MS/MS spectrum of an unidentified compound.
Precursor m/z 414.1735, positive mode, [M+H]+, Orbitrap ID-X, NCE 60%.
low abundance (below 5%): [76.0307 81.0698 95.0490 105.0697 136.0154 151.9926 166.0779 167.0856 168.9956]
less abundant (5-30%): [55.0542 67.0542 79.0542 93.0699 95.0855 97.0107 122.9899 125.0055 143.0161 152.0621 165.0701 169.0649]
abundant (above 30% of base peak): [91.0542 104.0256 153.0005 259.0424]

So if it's [M+H]+, the molecule itself is 414.1735 - 1.0073 = 413.1662 Da.
Candidate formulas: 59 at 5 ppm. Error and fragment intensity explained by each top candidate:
C14H29FN5O4PS +0.1 ppm, 99%
C23H27NO4S +0.3 ppm, 100%
C16H27N7O2S2 -1.3 ppm, 97%
C18H28ClN5O2S +2.4 ppm, 97%
C17H28N5O3PS +2.8 ppm, 100%
Result: C23H27NO4S (+0.3 ppm, RDBE 11). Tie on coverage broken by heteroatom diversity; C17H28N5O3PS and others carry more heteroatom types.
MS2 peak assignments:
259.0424 C14H11O3S+, loss of C9H17NO
169.0649 C12H9O+, loss of C11H19NO3S
153.0005 C7H5O2S+, loss of C16H23NO2
143.0161 C6H7O2S+, loss of C17H21NO2
125.0055 C6H5OS+, loss of C17H23NO3
104.0256 C7H4O+, loss of C16H24NO3S
93.0699 C7H9+, loss of C16H19NO4S
91.0542 C7H7+, loss of C16H21NO4S; benzyl/tropylium
67.0542 C5H7+, loss of C18H21NO4S
Best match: CC1(CNC(=O)c2cccc(S(=O)(=O)Cc3ccccc3)c2)CCOC1C1CC1 [C23H27NO4S]
